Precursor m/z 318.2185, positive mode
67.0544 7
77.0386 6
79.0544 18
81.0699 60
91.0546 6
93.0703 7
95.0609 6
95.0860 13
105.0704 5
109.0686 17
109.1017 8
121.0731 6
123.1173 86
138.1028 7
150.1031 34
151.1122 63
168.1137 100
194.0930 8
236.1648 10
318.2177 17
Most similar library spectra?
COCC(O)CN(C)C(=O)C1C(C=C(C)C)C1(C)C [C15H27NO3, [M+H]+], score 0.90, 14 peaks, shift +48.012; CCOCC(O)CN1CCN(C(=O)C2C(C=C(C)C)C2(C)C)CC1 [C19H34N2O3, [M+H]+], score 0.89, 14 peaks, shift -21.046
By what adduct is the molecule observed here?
[M+H]+
Exact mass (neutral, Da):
317.2103
Candidate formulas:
C18H27N3O2 (+2.8 ppm), C13H25F2N7 (-8.6 ppm), C23H27N (-9.9 ppm); 13 CHNOPSFCl formulas within 10 ppm
Write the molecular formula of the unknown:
C18H27N3O2
Give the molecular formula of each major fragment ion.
168.1137 C8H14N3O+; 151.1122 C10H15O+; 123.1173 C9H15+
Any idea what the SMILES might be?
CC(C)=CC1C(C(=O)NC2CCOC2c2cnn(C)c2)C1(C)C
Which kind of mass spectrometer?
Bruker timsTOF Pro 2
CE:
stepped 20/40/60 eV
Collision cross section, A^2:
192.3
